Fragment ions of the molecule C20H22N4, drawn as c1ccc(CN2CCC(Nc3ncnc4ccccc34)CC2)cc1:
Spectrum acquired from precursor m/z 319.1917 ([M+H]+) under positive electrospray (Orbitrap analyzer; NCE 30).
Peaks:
91.054 21
172.112 19
174.128 100
212.118 12
319.191 28
